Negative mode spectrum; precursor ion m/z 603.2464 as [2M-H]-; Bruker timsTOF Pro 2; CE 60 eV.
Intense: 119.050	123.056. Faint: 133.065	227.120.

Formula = C16H18N2O4
Precursor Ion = C32H35N4O8-
Smiles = O(CC(=O)O)c1ccc(C(C)NC(=O)c2cccn2C)cc1
